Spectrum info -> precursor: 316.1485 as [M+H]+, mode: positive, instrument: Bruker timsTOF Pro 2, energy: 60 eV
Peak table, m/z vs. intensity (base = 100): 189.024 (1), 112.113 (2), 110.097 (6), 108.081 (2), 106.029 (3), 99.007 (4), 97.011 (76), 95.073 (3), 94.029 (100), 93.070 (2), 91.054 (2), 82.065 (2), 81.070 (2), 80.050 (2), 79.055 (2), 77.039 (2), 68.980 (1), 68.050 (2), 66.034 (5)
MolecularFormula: C17H21N3OS
Which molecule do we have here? N-{6-azaspiro[2.5]octan-1-yl}-N-[(thiophen-3-yl)methyl]-1H-pyrrole-3-carboxamide
Output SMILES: O=C(c1cc[nH]c1)N(Cc1ccsc1)C1CC12CCNCC2
